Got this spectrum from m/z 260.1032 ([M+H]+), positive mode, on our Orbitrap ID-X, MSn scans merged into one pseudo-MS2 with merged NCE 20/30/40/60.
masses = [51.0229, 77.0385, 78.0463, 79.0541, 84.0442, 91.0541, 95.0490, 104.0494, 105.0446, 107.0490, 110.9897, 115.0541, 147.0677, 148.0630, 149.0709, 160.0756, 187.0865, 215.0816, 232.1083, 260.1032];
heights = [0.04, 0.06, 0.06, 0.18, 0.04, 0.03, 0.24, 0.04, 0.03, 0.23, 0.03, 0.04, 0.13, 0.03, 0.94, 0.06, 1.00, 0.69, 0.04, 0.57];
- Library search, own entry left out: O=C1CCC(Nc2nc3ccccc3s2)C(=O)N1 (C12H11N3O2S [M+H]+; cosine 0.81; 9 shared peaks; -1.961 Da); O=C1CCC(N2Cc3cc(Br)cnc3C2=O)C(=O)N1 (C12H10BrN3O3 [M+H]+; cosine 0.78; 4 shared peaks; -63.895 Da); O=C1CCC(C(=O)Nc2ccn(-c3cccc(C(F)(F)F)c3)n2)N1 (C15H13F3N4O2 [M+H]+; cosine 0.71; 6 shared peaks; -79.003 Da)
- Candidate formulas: C13H13N3O3 (+0.9 ppm), C10H17ClF3NO (+3.3 ppm), C10H14FN3O4 (-3.5 ppm), C8H14ClN7O (+4.2 ppm), C7H14N7O2P (+4.9 ppm); 10 CHNOPSFCl formulas within 5 ppm
- Formula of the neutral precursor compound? C13H13N3O3
- Neutral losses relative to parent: CH3NO (formamide (or NH3 + CO)) to 215.0816
- Determine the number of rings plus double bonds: 9
- Structure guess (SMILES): c1c(C)ccc2oc(NC3CCC(=O)NC3=O)nc12
